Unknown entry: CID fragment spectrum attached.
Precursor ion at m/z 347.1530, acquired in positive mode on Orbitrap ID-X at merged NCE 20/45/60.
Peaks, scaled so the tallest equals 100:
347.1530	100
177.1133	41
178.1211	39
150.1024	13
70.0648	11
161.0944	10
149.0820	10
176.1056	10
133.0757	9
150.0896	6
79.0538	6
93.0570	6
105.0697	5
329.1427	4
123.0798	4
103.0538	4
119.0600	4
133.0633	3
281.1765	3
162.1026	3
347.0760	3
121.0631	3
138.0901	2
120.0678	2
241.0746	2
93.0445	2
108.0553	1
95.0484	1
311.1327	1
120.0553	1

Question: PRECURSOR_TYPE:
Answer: [M+H]+
Question: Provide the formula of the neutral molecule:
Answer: C17H22N4O2S
Question: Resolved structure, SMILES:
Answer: CCc1ccc(S(=O)(=O)NCc2nccc(N3CCCC3)n2)cc1
